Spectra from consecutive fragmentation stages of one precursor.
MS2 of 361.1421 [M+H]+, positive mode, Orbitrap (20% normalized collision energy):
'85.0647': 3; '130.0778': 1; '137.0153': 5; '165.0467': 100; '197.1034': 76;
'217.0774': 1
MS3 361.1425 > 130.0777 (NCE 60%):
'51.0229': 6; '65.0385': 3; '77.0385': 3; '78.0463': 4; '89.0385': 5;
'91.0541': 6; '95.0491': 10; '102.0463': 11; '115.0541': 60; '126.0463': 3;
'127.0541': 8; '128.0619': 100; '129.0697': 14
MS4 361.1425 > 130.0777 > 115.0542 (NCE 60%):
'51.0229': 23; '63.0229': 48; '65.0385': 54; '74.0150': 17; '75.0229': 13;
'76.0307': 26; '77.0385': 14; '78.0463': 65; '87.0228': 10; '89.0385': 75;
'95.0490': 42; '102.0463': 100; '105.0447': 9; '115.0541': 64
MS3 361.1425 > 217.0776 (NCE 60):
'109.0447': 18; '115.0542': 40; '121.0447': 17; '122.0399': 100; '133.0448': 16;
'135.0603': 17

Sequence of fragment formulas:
C18H22ClN4O2+ -(C8H12ClN4O2)-> C10H10+ -(CH3)-> C9H7+
From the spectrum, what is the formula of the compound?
C18H21ClN4O2
What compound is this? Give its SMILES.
CC1(Cn2cc(C(=O)NC3(c4ccc(Cl)cc4)CCC3)nn2)COC1
Which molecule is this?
N-[1-(4-chlorophenyl)cyclobutyl]-1-[(3-methyloxetan-3-yl)methyl]-1H-1,2,3-triazole-4-carboxamide
